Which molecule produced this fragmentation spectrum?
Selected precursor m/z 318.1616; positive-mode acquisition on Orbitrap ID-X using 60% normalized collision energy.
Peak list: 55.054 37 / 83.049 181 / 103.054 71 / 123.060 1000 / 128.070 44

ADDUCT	[M+H]+
FORMULA	C17H20FN3O2
SMILES	Cc1ccc(CNC(=O)C2OCCC2Cn2cccn2)cc1F
